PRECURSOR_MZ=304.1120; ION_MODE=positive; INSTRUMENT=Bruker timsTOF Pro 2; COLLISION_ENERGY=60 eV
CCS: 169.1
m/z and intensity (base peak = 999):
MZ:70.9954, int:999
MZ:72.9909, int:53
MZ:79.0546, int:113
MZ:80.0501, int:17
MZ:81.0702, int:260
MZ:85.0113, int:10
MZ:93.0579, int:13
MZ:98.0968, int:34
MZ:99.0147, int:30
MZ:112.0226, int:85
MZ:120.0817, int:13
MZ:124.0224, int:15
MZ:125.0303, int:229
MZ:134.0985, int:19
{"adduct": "[M+H]+", "neutral_mass": "303.1041", "precursor_ion": "C15H18N3O2S+", "fragments": "125.0303 C6H7NS+, 112.0226 C5H6NS+", "formula": "C15H17N3O2S", "rdbe": "9", "groups": "pyridine, thiazole", "smiles": "CC(C)CCc1nc(Cn2c(=O)oc3cccnc32)cs1"}
